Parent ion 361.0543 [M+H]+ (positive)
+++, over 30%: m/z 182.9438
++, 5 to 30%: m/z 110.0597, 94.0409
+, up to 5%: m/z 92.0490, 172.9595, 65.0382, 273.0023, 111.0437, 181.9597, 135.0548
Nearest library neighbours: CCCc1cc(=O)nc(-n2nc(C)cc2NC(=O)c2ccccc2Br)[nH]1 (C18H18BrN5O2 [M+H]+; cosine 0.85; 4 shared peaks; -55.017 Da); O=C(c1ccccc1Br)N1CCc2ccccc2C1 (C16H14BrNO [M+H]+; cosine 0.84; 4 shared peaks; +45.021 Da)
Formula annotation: C17H17BrN2O2
Elemental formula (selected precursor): C17H18BrN2O2+
Annotate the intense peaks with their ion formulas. 182.9438 C7H4BrO+; 92.0490 C6H6N+
Assigned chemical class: Benzenoids > Benzene and substituted derivatives > Anilides
What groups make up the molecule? amide; benzene ring; aryl bromide
Please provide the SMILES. CCCC(=O)Nc1cccc(NC(=O)c2ccccc2Br)c1
Instrument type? Orbitrap ID-X
CE: NCE 60
